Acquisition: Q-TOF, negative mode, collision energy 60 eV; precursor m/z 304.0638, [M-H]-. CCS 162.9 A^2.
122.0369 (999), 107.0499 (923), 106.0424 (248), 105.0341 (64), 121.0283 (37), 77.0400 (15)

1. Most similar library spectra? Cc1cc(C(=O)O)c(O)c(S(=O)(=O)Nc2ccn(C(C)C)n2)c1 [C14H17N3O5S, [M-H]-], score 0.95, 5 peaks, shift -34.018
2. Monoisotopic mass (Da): 305.0722
3. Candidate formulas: C9H18Cl2FN3O3 (+0.5 ppm), C13H17F2NOS2 (-2.9 ppm), C15H15NO4S (-3.6 ppm); 53 CHNOPSFCl formulas within 10 ppm
4. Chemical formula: C15H15NO4S
5. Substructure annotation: phenol, aniline nitrogen, sulfonamide, benzene ring
6. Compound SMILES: Cc1ccc(O)c(S(=O)(=O)N2CCOc3ccccc32)c1
